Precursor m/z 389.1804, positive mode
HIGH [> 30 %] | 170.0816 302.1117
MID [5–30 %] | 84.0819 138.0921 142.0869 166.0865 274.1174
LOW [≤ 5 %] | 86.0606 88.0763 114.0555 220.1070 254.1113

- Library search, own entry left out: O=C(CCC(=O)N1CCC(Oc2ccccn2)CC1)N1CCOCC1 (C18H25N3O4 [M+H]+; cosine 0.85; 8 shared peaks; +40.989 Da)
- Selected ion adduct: [M+H]+
- Possible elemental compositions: C13H29ClN4O7 (+1.7 ppm), C17H23F3N4O3 (+2.3 ppm), C24H27ClF2 (-9.8 ppm); 102 CHNOPSFCl formulas within 10 ppm
- Which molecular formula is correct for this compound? C17H23F3N4O3
- What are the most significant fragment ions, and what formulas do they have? 302.1117 C13H15F3N3O2+, 274.1174 C14H16N3O3+, 170.0816 C8H12NO3+, 166.0865 C9H12NO2+, 142.0869 C7H12NO2+
- Which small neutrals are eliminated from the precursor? C4H9NO (morpholine) to 302.1117
- Name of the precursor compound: 1-(morpholin-4-yl)-4-{3-[3-(trifluoromethyl)-1H-pyrazol-1-yl]piperidin-1-yl}butane-1,4-dione
- Structure, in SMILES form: O=C(CCC(=O)N1CCCC(n2ccc(C(F)(F)F)n2)C1)N1CCOCC1
- Instrument: Bruker timsTOF Pro 2
- Collision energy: 40 eV
- CCS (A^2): 182.3
